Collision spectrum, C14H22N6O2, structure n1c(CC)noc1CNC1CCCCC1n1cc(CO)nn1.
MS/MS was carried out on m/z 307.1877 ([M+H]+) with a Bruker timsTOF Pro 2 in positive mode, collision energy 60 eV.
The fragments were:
Major [over 30%]: 77.0394 [C6H5+], 79.0549 [C6H7+], 81.0707 [C6H9+], 110.0971 [C7H12N+] | Moderate [5 to 30%]: 80.0502, 82.0657 [C5H8N+], 91.0550 [C7H7+], 94.0653 [C6H8N+], 96.0813 [C6H10N+], 98.0973 [C6H12N+], 106.0659, 109.0770, 134.0970, 163.1234 | Minor [up to 5%]: 69.0702 [C5H9+], 93.0576, 95.0613 [C5H7N2+], 95.0734 [C6H9N+], 120.0818, 138.1162
CCS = 169.2
